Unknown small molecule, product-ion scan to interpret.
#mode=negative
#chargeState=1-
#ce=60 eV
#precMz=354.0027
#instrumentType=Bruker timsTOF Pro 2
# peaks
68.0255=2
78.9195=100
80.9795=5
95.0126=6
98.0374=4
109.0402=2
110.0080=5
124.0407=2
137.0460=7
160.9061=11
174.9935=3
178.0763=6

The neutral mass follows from [M-H]- as 354.0027 + 1.0073 = 355.0100 Da.
Elemental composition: C12H14BrN5OS, -0.8 ppm, RDBE 8.
Candidate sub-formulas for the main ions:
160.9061 C4H2BrS-, loss of C8H11N5O
137.0460 C5H5N4O-, loss of C7H8BrNS
95.0126 C3HN3O-, loss of C9H12BrN2S
80.9795 C4HS-, loss of C8H12BrN5O
78.9195 Br-, loss of C12H13N5OS; bromide
Candidate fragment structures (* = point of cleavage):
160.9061 *c1ccc(Br)s1
95.0126 *C(=O)c1c[nH]nn1
80.9795 *c1ccc(*)s1
So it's O=C(c1c[nH]nn1)N1CCN(Cc2ccc(Br)s2)CC1, which fits C12H14BrN5OS.
